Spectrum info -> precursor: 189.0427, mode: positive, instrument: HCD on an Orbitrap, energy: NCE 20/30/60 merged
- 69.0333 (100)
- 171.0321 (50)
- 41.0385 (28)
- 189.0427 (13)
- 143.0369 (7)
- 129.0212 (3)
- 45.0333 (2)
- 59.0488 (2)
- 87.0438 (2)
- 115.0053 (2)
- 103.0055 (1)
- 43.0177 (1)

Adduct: [M+H]+
Formula: C7H9ClN2O2
Fragments: 171.0321 C7H8ClN2O+, 143.0369 C6H8ClN2+, 129.0212 C5H6ClN2+, 69.0333 C4H5O+, 41.0385 C3H5+
Smiles: CC(Cn1cc(Cl)cn1)C(=O)O
